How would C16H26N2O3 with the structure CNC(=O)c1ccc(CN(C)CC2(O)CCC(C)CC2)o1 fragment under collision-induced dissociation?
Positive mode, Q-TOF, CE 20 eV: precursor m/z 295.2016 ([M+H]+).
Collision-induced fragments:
(138.055 | 100)|(277.192 | 45)|(169.098 | 8)|(295.202 | 5)|(110.060 | 5)|(234.149 | 2)|(181.098 | 2)
CCS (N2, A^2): 168.0
